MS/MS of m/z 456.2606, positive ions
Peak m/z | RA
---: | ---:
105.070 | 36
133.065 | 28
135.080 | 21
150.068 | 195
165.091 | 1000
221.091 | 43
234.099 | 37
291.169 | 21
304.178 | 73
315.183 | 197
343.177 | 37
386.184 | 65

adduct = [M]+
formula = C24H34N5O4+
smiles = C(C[N+]1=C2N=C3C(C(=O)N(CCC(C)C)C(=O)N3C)N2CCC1)c1ccc(OC)c(OC)c1
instrument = Orbitrap ID-X
collision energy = 45% (normalized)
